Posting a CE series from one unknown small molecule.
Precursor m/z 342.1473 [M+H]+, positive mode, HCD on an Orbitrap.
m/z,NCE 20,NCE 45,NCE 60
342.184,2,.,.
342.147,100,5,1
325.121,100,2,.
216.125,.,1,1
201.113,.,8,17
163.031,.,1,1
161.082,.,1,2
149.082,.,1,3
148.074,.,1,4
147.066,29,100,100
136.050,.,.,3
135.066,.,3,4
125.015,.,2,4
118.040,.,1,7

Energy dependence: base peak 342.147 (C18H21ClN5+) at low CE -> 147.066 (C7H7N4+) at high CE.
Q: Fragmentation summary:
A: 325.121 C18H18ClN4+; 201.113 C11H13N4+; 147.066 C7H7N4+
Q: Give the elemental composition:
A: C18H20ClN5
Q: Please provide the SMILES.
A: NC1(Cc2ccc(Cl)cc2)CCN(c2ncnc3[nH]ccc23)CC1
